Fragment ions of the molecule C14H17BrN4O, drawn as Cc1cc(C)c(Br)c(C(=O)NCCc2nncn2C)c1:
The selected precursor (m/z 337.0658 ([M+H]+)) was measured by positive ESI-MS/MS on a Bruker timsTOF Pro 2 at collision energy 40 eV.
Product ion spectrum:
103.0551:33 104.0628:229 110.0719:999 182.9815:310 210.9761:718
CCS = 170.7
